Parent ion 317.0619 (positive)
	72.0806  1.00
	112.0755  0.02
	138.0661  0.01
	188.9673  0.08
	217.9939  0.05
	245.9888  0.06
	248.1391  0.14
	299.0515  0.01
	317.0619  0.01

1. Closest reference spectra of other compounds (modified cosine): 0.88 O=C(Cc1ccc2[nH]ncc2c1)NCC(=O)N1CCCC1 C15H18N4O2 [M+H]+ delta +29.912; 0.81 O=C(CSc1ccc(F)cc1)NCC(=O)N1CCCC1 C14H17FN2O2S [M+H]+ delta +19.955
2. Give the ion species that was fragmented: [M+H]+
3. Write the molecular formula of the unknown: C12H16N2O4S2
4. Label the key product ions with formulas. 245.9888 C8H8NO4S2+, 217.9939 C7H8NO3S2+, 188.9673 C6H5O3S2+, 72.0806 C4H10N+
5. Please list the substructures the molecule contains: amide, sulfone, pyrrolidine, thiophene
6. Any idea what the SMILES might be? CS(=O)(=O)c1cc(C(=O)NCC(=O)N2CCCC2)cs1
7. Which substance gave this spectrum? 5-methanesulfonyl-N-[2-oxo-2-(pyrrolidin-1-yl)ethyl]thiophene-3-carboxamide
8. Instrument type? Orbitrap ID-X
9. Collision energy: 20% (normalized)
